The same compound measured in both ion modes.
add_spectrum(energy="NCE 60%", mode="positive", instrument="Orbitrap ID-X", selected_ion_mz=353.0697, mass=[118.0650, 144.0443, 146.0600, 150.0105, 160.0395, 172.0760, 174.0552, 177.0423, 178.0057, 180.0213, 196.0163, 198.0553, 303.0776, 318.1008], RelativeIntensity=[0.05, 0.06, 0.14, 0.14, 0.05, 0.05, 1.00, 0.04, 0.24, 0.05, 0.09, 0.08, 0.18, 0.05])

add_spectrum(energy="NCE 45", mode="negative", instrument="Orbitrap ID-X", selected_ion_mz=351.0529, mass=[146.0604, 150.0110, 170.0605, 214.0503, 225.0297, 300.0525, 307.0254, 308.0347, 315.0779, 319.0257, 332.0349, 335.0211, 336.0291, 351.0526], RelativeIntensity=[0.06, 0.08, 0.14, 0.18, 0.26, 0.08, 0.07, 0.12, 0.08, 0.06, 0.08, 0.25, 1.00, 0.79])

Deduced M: 352.0624 from 353.0697 as [M+H]+, 352.0602 from 351.0529 as [M-H]-.
Formula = C19H13ClN2O3
Fragments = from the [M+H]+ precursor, 303.0776 C18H11N2O3+; 178.0057 C9H5ClNO+; 174.0552 C10H8NO2+; 150.0105 C8H5ClN+; 146.0600 C9H8NO+
Smiles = c1c(O)ccc2c1c1c(n2C)C(=O)C=C(Nc2ccc(Cl)cc2)C1=O
Name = Antifungal agent 1
